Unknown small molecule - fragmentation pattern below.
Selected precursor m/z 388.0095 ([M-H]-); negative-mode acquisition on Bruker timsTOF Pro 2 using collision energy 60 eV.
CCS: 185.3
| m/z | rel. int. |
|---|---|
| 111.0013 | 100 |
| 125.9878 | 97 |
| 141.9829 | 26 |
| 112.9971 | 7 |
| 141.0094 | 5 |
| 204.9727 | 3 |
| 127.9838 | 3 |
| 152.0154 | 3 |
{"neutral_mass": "389.0158", "fragments": "141.0094 C7H6ClO-, 111.0013 C6H4Cl-", "formula": "C15H16ClNO5S2", "rdbe": "8", "groups": "ester, methoxy, sulfonamide, benzene ring, thiophene, aryl chloride", "smiles": "COC(=O)c1c(NS(=O)(=O)c2ccc(OC)c(Cl)c2)sc(C)c1C"}
